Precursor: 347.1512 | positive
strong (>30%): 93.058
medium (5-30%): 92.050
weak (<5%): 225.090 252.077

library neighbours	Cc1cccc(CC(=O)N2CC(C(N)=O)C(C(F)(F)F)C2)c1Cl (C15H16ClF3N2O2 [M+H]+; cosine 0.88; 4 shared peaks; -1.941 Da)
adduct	[M+H]+
formula	C20H18N4O2
precursor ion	C20H19N4O2+
smiles	C(Oc1ccccc1-c1noc(C2(C#N)CCCC2)n1)c1ccncc1
instrument	Bruker timsTOF Pro 2
collision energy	40 eV
ccs	183.1
